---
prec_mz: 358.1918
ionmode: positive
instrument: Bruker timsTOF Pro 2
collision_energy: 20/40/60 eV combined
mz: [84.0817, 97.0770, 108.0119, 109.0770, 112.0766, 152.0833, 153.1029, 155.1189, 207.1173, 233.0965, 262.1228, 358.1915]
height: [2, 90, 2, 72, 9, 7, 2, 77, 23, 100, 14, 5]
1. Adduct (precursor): [M+H]+
2. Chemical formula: C15H27N5O3S
3. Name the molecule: N-[(1,5-dimethyl-1H-pyrazol-4-yl)methyl]-2-(2-methanesulfonamidoethyl)piperidine-1-carboxamide
4. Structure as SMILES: Cc1c(CNC(=O)N2CCCCC2CCNS(C)(=O)=O)cnn1C
